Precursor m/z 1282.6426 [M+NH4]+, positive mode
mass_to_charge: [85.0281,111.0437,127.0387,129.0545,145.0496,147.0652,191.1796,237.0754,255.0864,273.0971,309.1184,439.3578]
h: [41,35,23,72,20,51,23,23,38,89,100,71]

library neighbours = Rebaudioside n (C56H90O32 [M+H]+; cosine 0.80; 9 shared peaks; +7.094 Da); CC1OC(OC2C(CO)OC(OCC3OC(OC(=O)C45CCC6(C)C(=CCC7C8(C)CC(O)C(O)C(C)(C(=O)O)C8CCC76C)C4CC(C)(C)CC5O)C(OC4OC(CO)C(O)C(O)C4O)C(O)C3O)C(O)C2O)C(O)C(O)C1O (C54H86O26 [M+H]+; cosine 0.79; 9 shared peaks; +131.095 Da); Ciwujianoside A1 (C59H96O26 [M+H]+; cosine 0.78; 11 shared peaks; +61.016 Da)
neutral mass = 1264.6088
formula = C60H96O28
class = Terpene glycosides
smiles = CC1OC(OC2C(CO)OC(OCC3OC(OC(=O)C45CCC(C)(C)CC4C4=CCC6C7(C)CCC(OC8OC(C(=O)O)C(O)C(OC9OC(CO)C(O)C(O)C9O)C8O)C(C)(C)C7CCC6(C)C4(C)CC5)C(O)C(O)C3O)C(O)C2O)C(O)C(O)C1O
instrument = Orbitrap ID-X
collision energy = NCE 20
